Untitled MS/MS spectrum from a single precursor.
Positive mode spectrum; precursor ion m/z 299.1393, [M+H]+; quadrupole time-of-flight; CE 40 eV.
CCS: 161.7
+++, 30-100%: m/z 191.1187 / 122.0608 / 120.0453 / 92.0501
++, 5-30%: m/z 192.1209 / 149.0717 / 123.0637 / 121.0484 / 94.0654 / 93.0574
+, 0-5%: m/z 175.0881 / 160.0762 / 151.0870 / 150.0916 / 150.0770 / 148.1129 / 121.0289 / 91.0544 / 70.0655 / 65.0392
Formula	C17H18N2O3
Groups	amide, benzene ring, pyridine
Smiles	Cc1ccc(C(=O)N(C)CC2COc3ccccc3O2)cn1
